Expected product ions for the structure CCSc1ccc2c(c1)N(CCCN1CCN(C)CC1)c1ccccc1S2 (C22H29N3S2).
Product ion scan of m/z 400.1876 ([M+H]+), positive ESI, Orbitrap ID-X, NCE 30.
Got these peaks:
70.0647 7
113.1068 36
141.1380 100
239.0759 4
272.0557 4
400.1877 8
